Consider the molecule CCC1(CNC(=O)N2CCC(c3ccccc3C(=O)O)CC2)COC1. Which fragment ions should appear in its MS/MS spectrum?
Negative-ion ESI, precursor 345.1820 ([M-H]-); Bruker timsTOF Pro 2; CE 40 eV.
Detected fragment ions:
<productMz>80.0500 82.0659 95.0375 110.0607 112.0760 131.0861 158.0974 160.1136 185.1043 253.1700 259.1067 271.1818 345.1815</productMz>
<h>18 46 4 100 3 3 28 11 3 4 19 30 10</h>
<label>"C5H6N-" "C5H8N-" "C5H5NO-" "C6H8NO-" "C6H10NO-" "C10H11-" "C11H12N-" "C11H14N-" "" "C17H21N2-" "C14H15N2O3-" "C17H23N2O-" "C19H25N2O4-"</label>
Ion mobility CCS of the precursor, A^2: 180.9
